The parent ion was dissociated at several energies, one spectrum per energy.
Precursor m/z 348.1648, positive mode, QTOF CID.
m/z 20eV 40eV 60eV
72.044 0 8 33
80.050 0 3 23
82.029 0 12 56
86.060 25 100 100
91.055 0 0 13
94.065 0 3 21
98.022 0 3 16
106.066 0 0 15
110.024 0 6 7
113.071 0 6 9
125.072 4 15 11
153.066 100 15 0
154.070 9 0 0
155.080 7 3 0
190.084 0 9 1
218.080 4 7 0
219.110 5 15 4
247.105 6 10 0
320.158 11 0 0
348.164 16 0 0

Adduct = [M+H]+
Fragments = 98.022 C2H3F3N+, 94.065 C6H8N+, 86.060 C4H8NO+, 82.029 C4H4NO+, 80.050 C5H6N+, 72.044 C3H6NO+
Formula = C14H20F3N5O2
Smiles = CN(C)C(=O)Cn1cc(C(=O)N2CCCCCC2C(F)(F)F)nn1
